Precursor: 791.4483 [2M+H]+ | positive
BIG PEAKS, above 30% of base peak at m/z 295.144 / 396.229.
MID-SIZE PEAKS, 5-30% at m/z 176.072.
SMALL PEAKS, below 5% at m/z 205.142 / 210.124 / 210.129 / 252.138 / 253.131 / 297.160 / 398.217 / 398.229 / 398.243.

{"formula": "C23H29N3O3", "name": "3-acetamido-4-methyl-N-({3-[(2-methylmorpholin-4-yl)methyl]phenyl}methyl)benzamide", "smiles": "c1(C(=O)NCc2cccc(CN3CCOC(C)C3)c2)ccc(C)c(NC(C)=O)c1", "instrument": "Bruker timsTOF Pro 2", "collision_energy": "60 eV", "ccs": "268.3"}
